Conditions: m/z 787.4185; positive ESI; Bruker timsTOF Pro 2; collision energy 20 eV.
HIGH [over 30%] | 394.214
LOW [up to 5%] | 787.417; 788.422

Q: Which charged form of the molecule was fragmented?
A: [2M+H]+
Q: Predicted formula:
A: C23H27N3O3
Q: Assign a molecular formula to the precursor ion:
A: C46H55N6O6+
Q: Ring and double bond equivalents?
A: 12
